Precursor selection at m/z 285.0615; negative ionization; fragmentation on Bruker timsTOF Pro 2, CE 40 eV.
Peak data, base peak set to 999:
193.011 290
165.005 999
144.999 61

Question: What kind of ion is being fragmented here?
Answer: [M-H]-
Question: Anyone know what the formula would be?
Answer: C14H11FN4S
Question: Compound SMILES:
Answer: c1(SCc2cccnc2)nnc(-c2ccccc2F)[nH]1
